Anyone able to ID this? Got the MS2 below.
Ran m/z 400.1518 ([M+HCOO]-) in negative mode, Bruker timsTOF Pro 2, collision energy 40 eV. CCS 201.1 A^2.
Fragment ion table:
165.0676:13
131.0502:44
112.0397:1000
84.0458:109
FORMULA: C19H21N3O4
SMILES: CNC(=O)C1CC(=O)N(C2CN(C(=O)c3cc4cc(C)ccc4o3)C2)C1
